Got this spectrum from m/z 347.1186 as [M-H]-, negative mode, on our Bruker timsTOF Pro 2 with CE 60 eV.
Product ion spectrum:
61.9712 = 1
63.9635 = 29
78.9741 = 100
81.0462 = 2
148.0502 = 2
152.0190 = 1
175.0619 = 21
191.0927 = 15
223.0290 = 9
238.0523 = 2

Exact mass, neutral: 348.1256. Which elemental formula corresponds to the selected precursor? C16H19N4O3S-. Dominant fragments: 175.0619 C8H7N4O-; 78.9741 HNO2S-; 63.9635 O2S-. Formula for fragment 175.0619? C8H7N4O-. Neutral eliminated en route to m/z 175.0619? C8H12O2S. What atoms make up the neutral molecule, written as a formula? C16H20N4O3S. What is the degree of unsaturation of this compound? 9. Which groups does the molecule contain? lactam, sulfonamide, benzene ring, pyrazole. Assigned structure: CN1C(=O)CC(NS(=O)(=O)Cc2ccccc2)C1c1ccnn1C.
